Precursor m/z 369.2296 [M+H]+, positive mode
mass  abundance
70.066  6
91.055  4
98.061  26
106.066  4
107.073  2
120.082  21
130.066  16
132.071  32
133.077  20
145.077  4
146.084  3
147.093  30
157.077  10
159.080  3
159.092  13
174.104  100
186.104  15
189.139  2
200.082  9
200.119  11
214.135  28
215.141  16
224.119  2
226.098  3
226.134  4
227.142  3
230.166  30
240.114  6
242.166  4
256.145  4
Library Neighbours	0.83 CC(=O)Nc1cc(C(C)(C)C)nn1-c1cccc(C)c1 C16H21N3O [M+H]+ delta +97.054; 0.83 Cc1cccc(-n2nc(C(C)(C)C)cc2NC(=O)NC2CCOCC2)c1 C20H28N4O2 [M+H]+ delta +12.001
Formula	C21H28N4O2
Fragments	230.166 C14H20N3+; 214.135 C13H16N3+; 174.104 C10H12N3+
Groups	amide, benzene ring, pyrrolidine, pyrazole
Smiles	CC(=O)N1CCC(C(=O)Nc2cc(C(C)(C)C)nn2-c2cccc(C)c2)C1
Instrument	Bruker timsTOF Pro 2
Collision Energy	60 eV
Ccs	193.2
